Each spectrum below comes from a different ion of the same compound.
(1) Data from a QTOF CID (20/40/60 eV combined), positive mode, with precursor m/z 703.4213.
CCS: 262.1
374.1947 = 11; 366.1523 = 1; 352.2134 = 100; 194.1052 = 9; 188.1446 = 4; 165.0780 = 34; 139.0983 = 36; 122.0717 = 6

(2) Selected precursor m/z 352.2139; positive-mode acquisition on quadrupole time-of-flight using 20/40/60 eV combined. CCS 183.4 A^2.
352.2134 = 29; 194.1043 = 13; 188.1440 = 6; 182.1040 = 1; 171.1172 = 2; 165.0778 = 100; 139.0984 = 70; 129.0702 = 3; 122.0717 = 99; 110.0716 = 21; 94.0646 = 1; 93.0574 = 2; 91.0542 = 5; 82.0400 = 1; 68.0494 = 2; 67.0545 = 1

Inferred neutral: 351.2070 from 703.4213 as [2M+H]+; 351.2066 from 352.2139 as [M+H]+
{"formula": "C20H25N5O", "fragments": "from the [M+H]+ precursor, 194.1043 C8H12N5O+; 165.0778 C7H9N4O+; 139.0984 C6H11N4+; 122.0717 C6H8N3+; 110.0716 C5H8N3+", "smiles": "O=C(NCc1nnc2n1CCC2)N1CC2CCCCC21c1ccccc1"}
